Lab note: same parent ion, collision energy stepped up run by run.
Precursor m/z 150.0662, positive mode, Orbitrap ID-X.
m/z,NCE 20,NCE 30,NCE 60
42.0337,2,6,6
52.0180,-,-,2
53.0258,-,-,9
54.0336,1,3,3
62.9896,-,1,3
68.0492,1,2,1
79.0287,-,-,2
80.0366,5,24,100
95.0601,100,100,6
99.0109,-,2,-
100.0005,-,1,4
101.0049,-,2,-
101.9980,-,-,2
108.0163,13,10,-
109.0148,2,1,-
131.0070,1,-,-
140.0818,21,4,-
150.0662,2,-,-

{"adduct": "[M+H-H2O]+", "fragments": "80.0366 C4H4N2+", "formula": "C7H9N3O2", "smiles": "CN(C)c1cnc(C(=O)O)cn1"}
